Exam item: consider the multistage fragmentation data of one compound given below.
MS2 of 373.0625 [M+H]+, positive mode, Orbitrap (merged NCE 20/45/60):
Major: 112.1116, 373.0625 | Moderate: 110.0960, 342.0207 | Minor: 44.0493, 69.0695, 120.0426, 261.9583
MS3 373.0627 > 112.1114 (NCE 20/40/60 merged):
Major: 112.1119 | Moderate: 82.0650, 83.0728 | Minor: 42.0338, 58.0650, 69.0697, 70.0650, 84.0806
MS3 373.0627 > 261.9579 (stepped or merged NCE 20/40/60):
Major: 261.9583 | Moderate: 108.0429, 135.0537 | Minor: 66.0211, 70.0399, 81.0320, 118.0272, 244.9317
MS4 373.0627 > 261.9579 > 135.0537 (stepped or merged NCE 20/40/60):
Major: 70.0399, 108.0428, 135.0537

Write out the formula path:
C12H18IN6+ -(C5H4IN5)-> C7H14N+
C12H18IN6+ -(C7H13N)-> C5H5IN5+ -(I)-> C5H5N5+
From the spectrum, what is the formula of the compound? C12H17IN6. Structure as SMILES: n1cnc(N)c2c(I)nn(CC3CCN(C)CC3)c12.
